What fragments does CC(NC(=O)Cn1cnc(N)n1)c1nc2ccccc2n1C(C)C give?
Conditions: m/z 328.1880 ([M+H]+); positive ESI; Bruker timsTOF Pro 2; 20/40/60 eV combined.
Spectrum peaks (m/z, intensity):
strong (>30%): 145.077 [C9H9N2+] 328.189 [C16H22N7O+]
medium (5-30%): 92.050 187.124 [C12H15N2+] 286.142 [C13H16N7O+]
weak (<5%): 97.052 [C3H5N4+] 119.061 [C7H7N2+] 125.047 [C4H5N4O+] 202.098 [C11H12N3O+]
